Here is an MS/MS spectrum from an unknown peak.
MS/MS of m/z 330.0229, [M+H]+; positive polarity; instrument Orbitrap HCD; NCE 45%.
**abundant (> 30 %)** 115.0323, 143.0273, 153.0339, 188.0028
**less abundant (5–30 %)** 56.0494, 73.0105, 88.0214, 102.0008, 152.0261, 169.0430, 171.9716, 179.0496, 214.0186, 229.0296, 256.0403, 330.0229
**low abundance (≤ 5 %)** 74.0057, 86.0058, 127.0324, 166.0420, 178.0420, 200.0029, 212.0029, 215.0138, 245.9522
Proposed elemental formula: C13H13Cl2N3OS. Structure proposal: O=C1CSC(N2CCN(c3ccc(Cl)c(Cl)c3)CC2)=N1.
